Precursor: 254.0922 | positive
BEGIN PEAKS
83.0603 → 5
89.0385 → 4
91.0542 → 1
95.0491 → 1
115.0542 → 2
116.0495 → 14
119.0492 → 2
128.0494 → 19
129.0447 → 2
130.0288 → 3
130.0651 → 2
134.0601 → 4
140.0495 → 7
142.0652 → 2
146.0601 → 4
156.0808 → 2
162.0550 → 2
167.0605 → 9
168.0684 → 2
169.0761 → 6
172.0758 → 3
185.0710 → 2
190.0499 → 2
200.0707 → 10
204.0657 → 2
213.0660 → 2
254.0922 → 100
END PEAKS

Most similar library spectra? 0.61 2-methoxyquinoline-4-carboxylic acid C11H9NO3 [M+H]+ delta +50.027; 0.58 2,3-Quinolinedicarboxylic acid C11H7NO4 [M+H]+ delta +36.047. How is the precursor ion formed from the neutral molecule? [M+H]+. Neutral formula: C14H11N3O2. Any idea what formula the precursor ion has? C14H12N3O2+. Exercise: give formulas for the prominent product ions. 140.0495 C10H6N+, 128.0494 C9H6N+, 83.0603 C4H7N2+. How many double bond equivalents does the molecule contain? 11. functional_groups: carboxylic acid, benzene ring, pyridine, imidazole. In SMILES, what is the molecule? Cc1nccn1-c1cc(C(=O)O)c2ccccc2n1. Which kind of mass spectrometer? Orbitrap ID-X. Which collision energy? stepped or merged NCE 20/45/60.
